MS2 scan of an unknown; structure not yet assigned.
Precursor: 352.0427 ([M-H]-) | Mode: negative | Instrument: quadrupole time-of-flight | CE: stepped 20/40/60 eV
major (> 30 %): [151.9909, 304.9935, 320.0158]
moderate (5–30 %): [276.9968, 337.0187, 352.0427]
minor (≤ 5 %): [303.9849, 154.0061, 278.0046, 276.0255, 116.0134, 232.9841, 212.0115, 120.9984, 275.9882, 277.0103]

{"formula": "C16H16ClNO4S", "groups": "ester, amide, methoxy, benzene ring, thiophene, aryl chloride", "name": "methyl 2-(3-chloro-4-methoxyphenyl)-2-[2-(thiophen-3-yl)acetamido]acetate", "smiles": "COC(=O)C(NC(=O)Cc1ccsc1)c1ccc(OC)c(Cl)c1"}
